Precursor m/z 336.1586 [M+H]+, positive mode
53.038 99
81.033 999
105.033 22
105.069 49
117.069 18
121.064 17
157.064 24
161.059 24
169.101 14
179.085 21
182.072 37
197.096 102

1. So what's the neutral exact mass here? 335.1521
2. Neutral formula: C21H21NO3
3. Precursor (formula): C21H22NO3+
4. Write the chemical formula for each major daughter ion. 197.096 C14H13O+; 182.072 C13H10O+; 105.069 C8H9+; 81.033 C5H5O+; 53.038 C4H5+
5. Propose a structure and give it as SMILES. Cc1ccc(O)c(C(CC(=O)NCc2ccco2)c2ccccc2)c1
6. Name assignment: N-(furan-2-ylmethyl)-3-(2-hydroxy-5-methylphenyl)-3-phenylpropanamide
7. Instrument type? Orbitrap ID-X
8. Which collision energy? 60% (normalized)
